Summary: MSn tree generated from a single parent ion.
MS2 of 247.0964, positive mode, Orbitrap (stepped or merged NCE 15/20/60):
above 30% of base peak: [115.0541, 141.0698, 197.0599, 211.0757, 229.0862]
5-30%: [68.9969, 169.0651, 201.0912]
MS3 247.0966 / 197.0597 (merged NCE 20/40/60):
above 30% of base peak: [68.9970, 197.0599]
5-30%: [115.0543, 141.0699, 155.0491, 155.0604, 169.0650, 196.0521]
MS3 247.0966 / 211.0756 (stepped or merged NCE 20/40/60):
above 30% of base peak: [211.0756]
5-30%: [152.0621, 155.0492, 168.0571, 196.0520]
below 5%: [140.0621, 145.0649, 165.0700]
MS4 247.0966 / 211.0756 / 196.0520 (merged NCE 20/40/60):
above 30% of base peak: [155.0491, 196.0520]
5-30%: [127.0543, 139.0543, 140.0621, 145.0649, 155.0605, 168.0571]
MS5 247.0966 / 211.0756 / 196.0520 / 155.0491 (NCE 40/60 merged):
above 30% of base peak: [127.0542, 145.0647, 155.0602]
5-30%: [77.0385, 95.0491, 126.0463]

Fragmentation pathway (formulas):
C14H15O4+, minus CH6O2 gives C13H9O2+
C14H15O4+, minus H4O2 gives C14H11O2+, minus CH3 gives C13H8O2+, minus C2HO gives C11H7O+
Question: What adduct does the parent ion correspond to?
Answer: [M+H]+
Question: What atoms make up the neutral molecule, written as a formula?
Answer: C14H14O4
Question: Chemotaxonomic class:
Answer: Kavalactones
Question: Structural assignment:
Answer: COC1=CC(=O)OC(C=Cc2ccccc2)C1O
